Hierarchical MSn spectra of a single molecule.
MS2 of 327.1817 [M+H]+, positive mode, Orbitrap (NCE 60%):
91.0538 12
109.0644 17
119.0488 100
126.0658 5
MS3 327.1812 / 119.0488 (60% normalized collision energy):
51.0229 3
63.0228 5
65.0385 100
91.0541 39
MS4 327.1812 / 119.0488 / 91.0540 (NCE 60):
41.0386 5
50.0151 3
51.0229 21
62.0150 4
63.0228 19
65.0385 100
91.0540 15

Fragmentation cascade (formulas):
C18H23N4O2+, minus C10H16N4O gives C8H7O+, minus CO gives C7H7+
formula	C18H22N4O2
smiles	COc1cc(NC2CCN(C(=O)c3cccc(C)c3)CC2)ncn1
